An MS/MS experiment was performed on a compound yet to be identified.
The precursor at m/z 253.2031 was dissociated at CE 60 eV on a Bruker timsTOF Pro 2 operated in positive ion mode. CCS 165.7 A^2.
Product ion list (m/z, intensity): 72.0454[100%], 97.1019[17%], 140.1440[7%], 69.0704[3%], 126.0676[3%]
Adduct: [M+H]+
Formula: C13H24N4O
Smiles: CN(Cc1nnc(N(C)C)o1)CC1CCCCC1
